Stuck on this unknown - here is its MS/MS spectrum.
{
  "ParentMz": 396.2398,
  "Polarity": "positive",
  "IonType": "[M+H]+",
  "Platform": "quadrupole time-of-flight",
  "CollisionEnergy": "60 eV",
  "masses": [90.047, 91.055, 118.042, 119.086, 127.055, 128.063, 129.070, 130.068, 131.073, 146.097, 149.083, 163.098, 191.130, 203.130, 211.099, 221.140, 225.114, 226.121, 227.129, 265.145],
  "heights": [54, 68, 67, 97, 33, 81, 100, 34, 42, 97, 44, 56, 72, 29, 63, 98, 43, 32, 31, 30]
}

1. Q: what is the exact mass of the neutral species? 395.2321
2. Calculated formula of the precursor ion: C22H30N5O2+
3. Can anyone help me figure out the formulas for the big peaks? 221.140 C11H17N4O+, 211.099 C12H11N4+, 191.130 C10H15N4+, 163.098 C8H11N4+, 146.097 C10H12N+, 118.042 C6H4N3+, 91.055 C7H7+, 90.047 C7H6+
4. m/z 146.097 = C10H12N+
5. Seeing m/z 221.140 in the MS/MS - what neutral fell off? C11H13NO
6. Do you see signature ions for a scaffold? 91.055 = benzyl/tropylium
7. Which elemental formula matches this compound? C22H29N5O2
8. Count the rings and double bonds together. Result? 11
9. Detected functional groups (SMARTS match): amide; alcohol; aniline nitrogen; benzene ring; piperidine; pyrimidine
10. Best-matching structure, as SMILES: C1C(CO)CCCN1c1cc(N(C)Cc2ccc(C(=O)NC3CC3)cc2)ncn1
